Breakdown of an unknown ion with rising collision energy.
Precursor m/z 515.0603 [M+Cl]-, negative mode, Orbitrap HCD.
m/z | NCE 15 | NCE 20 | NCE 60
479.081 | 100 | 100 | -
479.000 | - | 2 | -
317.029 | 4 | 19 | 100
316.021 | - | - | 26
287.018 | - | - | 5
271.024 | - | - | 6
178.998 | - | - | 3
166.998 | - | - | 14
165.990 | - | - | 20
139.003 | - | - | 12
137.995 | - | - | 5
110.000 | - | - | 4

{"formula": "C21H20O13", "name": "Quercetagitrin", "smiles": "O=c1c(O)c(-c2ccc(O)c(O)c2)oc2cc(OC3OC(CO)C(O)C(O)C3O)c(O)c(O)c12", "main_family": "Asteraceae"}
